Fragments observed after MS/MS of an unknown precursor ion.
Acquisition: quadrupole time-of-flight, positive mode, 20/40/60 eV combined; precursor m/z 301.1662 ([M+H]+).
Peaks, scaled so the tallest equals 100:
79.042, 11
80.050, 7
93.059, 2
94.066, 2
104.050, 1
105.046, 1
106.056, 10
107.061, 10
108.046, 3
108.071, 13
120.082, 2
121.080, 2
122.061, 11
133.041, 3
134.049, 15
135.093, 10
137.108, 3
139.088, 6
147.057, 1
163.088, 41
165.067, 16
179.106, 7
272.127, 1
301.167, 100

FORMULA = C16H20N4O2
NAME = 3-[(6-methoxypyridin-3-yl)methyl]-1-[1-(pyridin-4-yl)propyl]urea
SMILES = CCC(NC(=O)NCc1ccc(OC)nc1)c1ccncc1
